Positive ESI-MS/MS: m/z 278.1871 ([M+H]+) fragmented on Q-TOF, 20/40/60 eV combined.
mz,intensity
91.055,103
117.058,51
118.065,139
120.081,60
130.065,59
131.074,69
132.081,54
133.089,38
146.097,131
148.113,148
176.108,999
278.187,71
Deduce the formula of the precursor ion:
C15H24N3O2+
Ion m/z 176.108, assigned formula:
C11H14NO+
What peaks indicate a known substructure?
91.055 = benzyl/tropylium
Formula:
C15H23N3O2
Rings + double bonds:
6
Enter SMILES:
CC(N)C(=O)N(C)Cc1ccccc1N1CCOCC1
So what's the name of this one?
(2S)-2-amino-N-methyl-N-{[2-(morpholin-4-yl)phenyl]methyl}propanamide
